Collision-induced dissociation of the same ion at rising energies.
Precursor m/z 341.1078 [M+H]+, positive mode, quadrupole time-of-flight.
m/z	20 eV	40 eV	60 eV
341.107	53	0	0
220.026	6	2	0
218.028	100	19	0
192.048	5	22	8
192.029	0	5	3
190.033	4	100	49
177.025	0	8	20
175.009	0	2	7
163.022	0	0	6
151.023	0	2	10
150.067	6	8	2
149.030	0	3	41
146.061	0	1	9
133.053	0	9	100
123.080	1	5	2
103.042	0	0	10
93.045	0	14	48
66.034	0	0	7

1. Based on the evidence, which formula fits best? C17H16N4O2S
2. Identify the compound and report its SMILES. COc1ccc(-c2ncc(C(=O)N(C)Cc3cnccn3)s2)cc1
3. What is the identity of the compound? 2-(4-methoxyphenyl)-N-methyl-N-[(pyrazin-2-yl)methyl]-1,3-thiazole-5-carboxamide
